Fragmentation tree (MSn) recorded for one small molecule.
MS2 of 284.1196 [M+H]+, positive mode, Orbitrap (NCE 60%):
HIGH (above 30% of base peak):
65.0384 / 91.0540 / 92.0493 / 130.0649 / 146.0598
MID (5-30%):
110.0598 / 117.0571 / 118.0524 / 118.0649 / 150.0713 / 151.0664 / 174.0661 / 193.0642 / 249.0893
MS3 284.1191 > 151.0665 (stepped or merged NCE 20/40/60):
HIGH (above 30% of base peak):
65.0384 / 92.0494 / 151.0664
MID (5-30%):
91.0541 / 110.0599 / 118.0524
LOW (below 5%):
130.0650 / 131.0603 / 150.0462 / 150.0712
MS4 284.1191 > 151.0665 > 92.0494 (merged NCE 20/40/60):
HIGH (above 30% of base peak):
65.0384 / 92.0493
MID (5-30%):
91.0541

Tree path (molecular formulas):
C16H15FN3O+ -(C8H7NO)-> C8H8FN2+ -(C2H2FN)-> C6H6N+
What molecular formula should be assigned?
C16H14FN3O
Which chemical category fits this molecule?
Benzodiazines
Write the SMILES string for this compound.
Cc1ccccc1-n1c(CF)nc2ccc(N)cc2c1=O
What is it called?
afloqualone
